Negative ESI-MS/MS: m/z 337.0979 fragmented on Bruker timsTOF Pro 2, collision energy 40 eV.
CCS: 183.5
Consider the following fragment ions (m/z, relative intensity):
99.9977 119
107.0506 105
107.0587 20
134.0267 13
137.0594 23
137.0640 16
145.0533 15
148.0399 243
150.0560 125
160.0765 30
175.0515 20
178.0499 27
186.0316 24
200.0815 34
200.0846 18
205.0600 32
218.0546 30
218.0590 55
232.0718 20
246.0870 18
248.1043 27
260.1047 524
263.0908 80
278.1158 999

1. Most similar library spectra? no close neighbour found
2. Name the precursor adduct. [M-H]-
3. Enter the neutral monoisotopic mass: 338.1049
4. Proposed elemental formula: C14H18N4O4S
5. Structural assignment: COc1ccc(CN(CCO)C(=O)Nc2nncs2)c(OC)c1
